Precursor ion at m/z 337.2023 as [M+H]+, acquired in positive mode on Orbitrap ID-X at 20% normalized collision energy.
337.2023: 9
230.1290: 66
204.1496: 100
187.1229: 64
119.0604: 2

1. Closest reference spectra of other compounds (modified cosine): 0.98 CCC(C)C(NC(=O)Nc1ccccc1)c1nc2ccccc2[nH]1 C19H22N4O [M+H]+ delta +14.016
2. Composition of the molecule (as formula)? C20H24N4O
3. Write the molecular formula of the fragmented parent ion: C20H25N4O+
4. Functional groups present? urea, benzene ring, imidazole
5. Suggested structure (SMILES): CCC(C)C(NC(=O)NCc1ccccc1)c1nc2ccccc2[nH]1
